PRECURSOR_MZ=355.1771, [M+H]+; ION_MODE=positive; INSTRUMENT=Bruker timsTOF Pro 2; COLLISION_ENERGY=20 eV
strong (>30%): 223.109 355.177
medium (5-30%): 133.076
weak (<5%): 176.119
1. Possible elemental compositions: C19H22N4O3 (+1.8 ppm), C13H24F2N4O5 (-4.7 ppm), C17H32Cl2O3 (-8.5 ppm), C15H18N10O (+9.4 ppm); 53 CHNOPSFCl formulas within 10 ppm
2. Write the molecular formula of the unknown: C19H22N4O3
3. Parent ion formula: C19H23N4O3+
4. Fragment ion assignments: 223.109 C11H15N2O3+, 176.119 C10H14N3+, 133.076 C8H9N2+
5. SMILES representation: COC(=O)c1c(C)[nH]c(C(=O)NCCn2c(C)nc3ccccc32)c1C
